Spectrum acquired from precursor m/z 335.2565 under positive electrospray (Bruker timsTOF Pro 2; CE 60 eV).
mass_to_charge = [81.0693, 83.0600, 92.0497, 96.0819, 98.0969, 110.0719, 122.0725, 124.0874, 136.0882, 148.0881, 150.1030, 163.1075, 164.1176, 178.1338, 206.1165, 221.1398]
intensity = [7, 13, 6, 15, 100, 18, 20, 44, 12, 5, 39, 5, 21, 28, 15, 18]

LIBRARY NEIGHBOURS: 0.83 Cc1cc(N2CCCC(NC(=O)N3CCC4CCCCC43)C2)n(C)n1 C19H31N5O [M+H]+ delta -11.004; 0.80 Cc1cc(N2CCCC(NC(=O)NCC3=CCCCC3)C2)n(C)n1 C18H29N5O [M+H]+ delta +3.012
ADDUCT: [M+H]+
FORMULA: C17H30N6O
SMILES: Cc1cc(N2CCCC(NC(=O)N3CCCCC3CN)C2)n(C)n1
